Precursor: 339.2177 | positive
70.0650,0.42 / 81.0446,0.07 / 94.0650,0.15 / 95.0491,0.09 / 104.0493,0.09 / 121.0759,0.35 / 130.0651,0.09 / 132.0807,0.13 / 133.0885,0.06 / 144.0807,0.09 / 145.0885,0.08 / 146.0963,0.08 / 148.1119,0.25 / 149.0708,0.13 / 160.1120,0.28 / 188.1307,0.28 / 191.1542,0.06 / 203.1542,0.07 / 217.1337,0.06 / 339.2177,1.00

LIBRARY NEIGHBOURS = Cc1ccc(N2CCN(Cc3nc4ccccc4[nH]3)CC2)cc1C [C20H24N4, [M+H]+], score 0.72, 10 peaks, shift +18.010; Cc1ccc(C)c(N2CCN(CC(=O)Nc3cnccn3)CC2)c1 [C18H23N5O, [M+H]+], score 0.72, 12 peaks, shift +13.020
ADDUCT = [M+H]+
CANDIDATE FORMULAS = C10H24F2N10O (+0.5 ppm), C20H26N4O (-0.7 ppm), C19H30O5 (+3.3 ppm); 12 CHNOPSFCl formulas within 5 ppm
FORMULA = C20H26N4O
SMILES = Cc1cccc(N2CCN(C(=O)C3CCc4cncn4C3)CC2)c1C
INSTRUMENT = Orbitrap ID-X, MSn scans merged into one pseudo-MS2
COLLISION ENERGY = merged NCE 20/40/45/60
